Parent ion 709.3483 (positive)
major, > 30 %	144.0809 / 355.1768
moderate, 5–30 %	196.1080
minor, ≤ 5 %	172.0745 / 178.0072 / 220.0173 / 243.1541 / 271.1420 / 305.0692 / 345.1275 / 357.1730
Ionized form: [2M+H]+
Provide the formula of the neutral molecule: C19H22N4O3
Which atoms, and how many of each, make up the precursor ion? C38H45N8O6+
Rings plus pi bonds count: 11
Functional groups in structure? amide; methoxy; benzene ring; indole; pyrrolidine
Translate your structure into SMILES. COC1CC(c2nnc(C)o2)N(C(=O)Cn2cc(C)c3ccccc32)C1
Instrument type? Bruker timsTOF Pro 2
Collision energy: 20/40/60 eV combined
